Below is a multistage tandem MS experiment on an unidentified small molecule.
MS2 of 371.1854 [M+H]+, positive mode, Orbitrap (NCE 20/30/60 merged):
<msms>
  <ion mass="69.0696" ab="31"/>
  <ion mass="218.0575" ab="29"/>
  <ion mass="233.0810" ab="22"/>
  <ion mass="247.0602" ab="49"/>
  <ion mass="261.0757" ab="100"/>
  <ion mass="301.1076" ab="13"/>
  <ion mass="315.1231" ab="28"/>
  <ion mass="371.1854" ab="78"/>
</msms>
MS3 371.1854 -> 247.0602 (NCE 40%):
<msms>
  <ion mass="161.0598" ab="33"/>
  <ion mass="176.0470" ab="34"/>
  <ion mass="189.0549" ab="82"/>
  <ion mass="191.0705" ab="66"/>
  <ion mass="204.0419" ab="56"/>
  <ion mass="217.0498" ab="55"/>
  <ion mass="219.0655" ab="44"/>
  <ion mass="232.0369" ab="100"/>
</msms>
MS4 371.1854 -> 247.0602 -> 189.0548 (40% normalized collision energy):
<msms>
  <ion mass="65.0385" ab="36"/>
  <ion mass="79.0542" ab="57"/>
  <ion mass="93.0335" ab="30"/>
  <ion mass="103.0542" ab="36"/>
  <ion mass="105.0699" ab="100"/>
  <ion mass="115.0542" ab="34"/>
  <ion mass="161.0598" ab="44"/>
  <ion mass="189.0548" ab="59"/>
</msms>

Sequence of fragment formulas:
C22H27O5+ -(C9H16)-> C13H11O5+ -(C2H2O2)-> C11H9O3+
1. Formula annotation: C22H26O5
2. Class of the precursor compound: Organoheterocyclic compounds > Naphthofurans
3. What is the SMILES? COC1=C(C)C(=O)c2c(cc(O)c3c2OC(C)C3(C)CCC=C(C)C)C1=O
4. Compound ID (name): Furaquinocin C
